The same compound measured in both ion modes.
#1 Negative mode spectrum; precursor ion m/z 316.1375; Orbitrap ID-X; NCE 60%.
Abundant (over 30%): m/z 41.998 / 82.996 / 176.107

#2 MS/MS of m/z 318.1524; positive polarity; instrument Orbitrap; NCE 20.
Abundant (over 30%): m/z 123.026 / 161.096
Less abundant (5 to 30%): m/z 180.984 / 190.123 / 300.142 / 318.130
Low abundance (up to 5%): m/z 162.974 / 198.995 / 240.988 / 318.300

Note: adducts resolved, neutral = 317.1448 from 316.1375 as [M-H]-; 317.1451 from 318.1524 as [M+H]+.
1. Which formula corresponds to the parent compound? C18H23NO2S
2. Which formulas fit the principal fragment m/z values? from the [M+H]+ precursor, 300.142 C18H22NOS+, 190.123 C12H16NO+, 161.096 C11H13O+, 123.026 C7H7S+
3. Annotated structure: CC(C)(C)c1ccc(C(=O)NCCC(O)c2cccs2)cc1
